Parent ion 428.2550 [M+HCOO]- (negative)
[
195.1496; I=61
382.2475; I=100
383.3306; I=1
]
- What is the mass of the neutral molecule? 383.2573
- Based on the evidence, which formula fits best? C23H33N3O2
- Exercise: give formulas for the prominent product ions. 382.2475 C23H32N3O2-; 195.1496 C11H19N2O-
- Which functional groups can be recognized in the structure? amide, urea, benzene ring, piperazine
- Canonical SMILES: N1(C(=O)NC2CC(C)(C)c3ccccc32)CCN(C(C)=O)C2(CCCCC2)C1
- Which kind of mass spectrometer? Bruker timsTOF Pro 2
- CE: 20 eV
- CCS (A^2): 210.2
